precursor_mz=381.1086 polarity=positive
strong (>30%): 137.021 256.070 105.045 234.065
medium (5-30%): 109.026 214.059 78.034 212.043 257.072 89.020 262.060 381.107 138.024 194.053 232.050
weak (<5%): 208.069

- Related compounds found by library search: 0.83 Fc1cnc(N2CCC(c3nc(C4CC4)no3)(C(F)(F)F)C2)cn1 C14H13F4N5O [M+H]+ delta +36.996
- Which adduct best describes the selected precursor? [M+H]+
- Formulas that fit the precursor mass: C16H12F4N6O (+1.2 ppm), C23H15F3O2 (-2.9 ppm), C14H19F6O3P (+9.8 ppm); 165 CHNOPSFCl formulas within 10 ppm
- What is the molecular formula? C16H12F4N6O
- Write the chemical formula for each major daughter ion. 256.070 C11H9F3N3O+; 234.065 C9H8F4N3+; 105.045 C6H5N2+
- Which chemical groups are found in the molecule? pyridine, pyrrolidine, trifluoromethyl, aryl fluoride
- Elucidated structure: Fc1cnc(N2CCC(c3nc(-c4ccccn4)no3)(C(F)(F)F)C2)cn1
- Proposed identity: 2-fluoro-5-{3-[3-(pyridin-2-yl)-1,2,4-oxadiazol-5-yl]-3-(trifluoromethyl)pyrrolidin-1-yl}pyrazine
- Which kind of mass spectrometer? Bruker timsTOF Pro 2
- Which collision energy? 40 eV
- CCS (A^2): 172.3
